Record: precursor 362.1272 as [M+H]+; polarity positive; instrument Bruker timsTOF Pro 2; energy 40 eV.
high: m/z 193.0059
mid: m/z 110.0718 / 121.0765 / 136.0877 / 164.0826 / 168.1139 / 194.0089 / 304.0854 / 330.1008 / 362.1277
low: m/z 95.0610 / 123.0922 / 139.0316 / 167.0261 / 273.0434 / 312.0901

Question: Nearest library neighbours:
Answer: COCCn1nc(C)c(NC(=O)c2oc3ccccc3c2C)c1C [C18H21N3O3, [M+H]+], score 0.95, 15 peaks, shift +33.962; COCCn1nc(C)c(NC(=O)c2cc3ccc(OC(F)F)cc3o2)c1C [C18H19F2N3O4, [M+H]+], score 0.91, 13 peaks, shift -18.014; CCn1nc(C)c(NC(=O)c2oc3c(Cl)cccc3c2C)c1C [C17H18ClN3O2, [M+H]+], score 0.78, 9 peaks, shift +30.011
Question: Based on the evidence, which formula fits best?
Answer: C18H20ClN3O3
Question: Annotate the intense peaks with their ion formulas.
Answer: 330.1008 C17H17ClN3O2+; 304.0854 C15H15ClN3O2+; 193.0059 C10H6ClO2+; 168.1139 C8H14N3O+; 136.0877 C7H10N3+
Question: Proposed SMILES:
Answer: COCCn1nc(C)c(NC(=O)c2oc3c(Cl)cccc3c2C)c1C
